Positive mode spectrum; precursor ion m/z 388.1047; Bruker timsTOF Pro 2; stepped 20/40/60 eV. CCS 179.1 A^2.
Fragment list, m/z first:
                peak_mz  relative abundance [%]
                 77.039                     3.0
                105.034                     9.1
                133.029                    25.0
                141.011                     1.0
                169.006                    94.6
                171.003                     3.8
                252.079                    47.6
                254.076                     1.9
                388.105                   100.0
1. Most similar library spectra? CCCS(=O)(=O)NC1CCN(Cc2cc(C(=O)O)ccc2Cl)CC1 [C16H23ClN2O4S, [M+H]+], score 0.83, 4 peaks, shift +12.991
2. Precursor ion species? [M+H]+
3. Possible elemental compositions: C17H17ClF3N3O2 (+3.3 ppm), C16H17N7OS2 (+9.9 ppm), C14H18FN5O5S (-9.9 ppm); 148 CHNOPSFCl formulas within 10 ppm
4. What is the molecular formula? C17H17ClF3N3O2
5. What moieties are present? carboxylic acid; tertiary amine; benzene ring; piperidine; pyrazole; trifluoromethyl; aryl chloride
6. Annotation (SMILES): O=C(O)c1cccc(CN2CCC(n3ccc(C(F)(F)F)n3)CC2)c1Cl
7. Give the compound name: 2-chloro-3-({4-[3-(trifluoromethyl)-1H-pyrazol-1-yl]piperidin-1-yl}methyl)benzoic acid
